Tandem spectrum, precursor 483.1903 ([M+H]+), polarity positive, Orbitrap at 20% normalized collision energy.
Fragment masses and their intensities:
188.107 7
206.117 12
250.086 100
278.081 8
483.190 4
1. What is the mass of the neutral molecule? 482.1842
2. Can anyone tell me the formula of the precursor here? C29H27N2O5+
3. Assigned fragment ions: 278.081 C17H12NO3+; 250.086 C16H12NO2+; 206.117 C12H16NO2+; 188.107 C12H14NO+
4. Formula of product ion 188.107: C12H14NO+
5. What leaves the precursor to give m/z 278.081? C12H15NO2
6. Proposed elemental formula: C29H26N2O5
7. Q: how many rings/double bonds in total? 18
8. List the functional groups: ester, lactam, imide, benzene ring
9. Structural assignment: CC1(C)CN(c2ccccc2)C(=O)C1OC(=O)C(Cc1ccccc1)N1C(=O)c2ccccc2C1=O
10. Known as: 4,4-dimethyl-2-oxo-1-phenyl-3-pyrrolidinyl 2-(1,3-dioxo-1,3-dihydro-2H-isoindol-2-yl)-3-phenylpropanoate
